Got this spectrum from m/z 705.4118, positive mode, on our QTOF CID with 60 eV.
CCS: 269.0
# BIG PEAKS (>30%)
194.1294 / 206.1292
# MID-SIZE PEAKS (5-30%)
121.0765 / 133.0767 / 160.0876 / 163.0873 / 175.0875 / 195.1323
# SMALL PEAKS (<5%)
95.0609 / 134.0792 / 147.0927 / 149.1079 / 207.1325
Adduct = [2M+H]+
Neutral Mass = 352.2012
Formula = C19H24N6O
Smiles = Cc1cc(C)c(C#N)c(NCC2CCC(=O)N(C)C2c2cnn(C)c2)n1
